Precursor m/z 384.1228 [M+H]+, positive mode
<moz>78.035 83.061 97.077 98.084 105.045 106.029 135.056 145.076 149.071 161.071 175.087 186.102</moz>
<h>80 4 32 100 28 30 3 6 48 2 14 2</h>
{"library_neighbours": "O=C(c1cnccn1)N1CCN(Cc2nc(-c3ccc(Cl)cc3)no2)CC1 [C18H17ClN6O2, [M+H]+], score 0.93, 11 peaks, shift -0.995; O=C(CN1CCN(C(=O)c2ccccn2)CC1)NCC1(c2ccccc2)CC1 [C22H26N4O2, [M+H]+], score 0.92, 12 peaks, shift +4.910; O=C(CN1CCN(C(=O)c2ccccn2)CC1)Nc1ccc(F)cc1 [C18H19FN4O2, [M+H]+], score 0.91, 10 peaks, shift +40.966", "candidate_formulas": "C19H18ClN5O2 (+1.6 ppm), C9H21F4N7OS2 (-7.8 ppm), C18H23FNO3PS (+9.1 ppm); 132 CHNOPSFCl formulas within 10 ppm", "formula": "C19H18ClN5O2", "fragments": "149.071 C8H9N2O+; 98.084 C5H10N2+; 78.035 C5H4N+", "smiles": "O=C(c1ccccn1)N1CCN(Cc2nnc(-c3ccccc3Cl)o2)CC1", "instrument": "Bruker timsTOF Pro 2", "collision_energy": "60 eV", "ccs": "188.3"}
